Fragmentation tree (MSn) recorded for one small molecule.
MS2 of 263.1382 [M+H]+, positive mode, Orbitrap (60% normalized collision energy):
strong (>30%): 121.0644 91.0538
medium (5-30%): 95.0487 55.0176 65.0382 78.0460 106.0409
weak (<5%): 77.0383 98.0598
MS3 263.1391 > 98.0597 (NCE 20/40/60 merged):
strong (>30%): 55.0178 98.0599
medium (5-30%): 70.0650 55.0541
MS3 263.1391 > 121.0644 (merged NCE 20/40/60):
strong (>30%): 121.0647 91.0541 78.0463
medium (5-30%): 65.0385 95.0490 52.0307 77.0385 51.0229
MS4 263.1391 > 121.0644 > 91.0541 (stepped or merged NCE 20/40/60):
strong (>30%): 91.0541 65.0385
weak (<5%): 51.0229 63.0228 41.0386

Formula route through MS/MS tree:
C14H19N2O3+ -(C9H11NO2)-> C5H8NO+
C14H19N2O3+ -(C6H10N2O2)-> C8H9O+ -(CH2O)-> C7H7+
Which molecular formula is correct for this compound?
C14H18N2O3
Top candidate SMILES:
COc1cccc(CNC(=O)C2CCC(=O)NC2)c1
